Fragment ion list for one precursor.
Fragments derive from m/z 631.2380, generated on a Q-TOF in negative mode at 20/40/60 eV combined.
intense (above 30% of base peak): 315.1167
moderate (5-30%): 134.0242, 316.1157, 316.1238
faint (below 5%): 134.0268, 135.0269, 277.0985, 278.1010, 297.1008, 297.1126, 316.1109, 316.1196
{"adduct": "[2M-H]-", "fragments": "134.0242 C7H4NO2-", "formula": "C17H17FN2O3", "rdbe": "10", "smiles": "O=C(Nc1ccccc1O)c1ccc(N2CCOCC2)c(F)c1"}
